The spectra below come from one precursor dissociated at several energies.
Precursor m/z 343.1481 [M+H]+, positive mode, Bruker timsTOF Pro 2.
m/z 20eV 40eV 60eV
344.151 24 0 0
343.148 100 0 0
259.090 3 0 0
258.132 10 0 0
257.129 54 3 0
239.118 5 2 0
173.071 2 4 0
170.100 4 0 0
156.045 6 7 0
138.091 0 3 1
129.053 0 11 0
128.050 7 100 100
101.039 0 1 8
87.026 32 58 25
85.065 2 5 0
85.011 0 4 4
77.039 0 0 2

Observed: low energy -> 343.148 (C19H23N2O2S+) base peak; high energy -> 128.050 (C9H6N+) base peak.
What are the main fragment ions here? 257.129 C15H17N2O2+, 128.050 C9H6N+, 87.026 C4H7S+. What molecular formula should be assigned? C19H22N2O2S. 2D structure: O=C(c1nccc2ccccc12)N(CC1CCCO1)C1CCSC1.
